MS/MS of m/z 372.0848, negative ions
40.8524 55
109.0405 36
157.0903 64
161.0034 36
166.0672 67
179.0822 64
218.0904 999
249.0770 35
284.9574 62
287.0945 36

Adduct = [M+Cl]-
Formula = C15H14F3N5O
Fragments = 249.0770 C14H9N4O-; 218.0904 C9H11F3N3-; 109.0405 C5H5N2O-
Name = 5-{3-[5-(trifluoromethyl)-1H-imidazol-2-yl]piperidine-1-carbonyl}-1H-pyrrole-3-carbonitrile
Smiles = N#Cc1c[nH]c(C(=O)N2CCCC(c3ncc(C(F)(F)F)[nH]3)C2)c1
Instrument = Bruker timsTOF Pro 2
Collision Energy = 40 eV
Ccs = 276.4
